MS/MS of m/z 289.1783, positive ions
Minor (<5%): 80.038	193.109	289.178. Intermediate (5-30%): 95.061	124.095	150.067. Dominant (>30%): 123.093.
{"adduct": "[M+H]+", "formula": "C14H20N6O", "precursor_ion": "C14H21N6O+", "smiles": "Cc1c(C(C)NC(=O)c2cnc(N(C)C)cn2)cnn1C", "instrument": "Bruker timsTOF Pro 2", "collision_energy": "stepped 20/40/60 eV"}
